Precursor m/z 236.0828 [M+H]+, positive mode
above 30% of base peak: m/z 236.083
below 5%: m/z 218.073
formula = C11H10FN3O2
smiles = CCc1nc(C(=O)O)nn1-c1ccccc1F
name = 5-ethyl-1-(2-fluorophenyl)-1H-1,2,4-triazole-3-carboxylic acid
instrument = Orbitrap ID-X
collision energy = 20% (normalized)
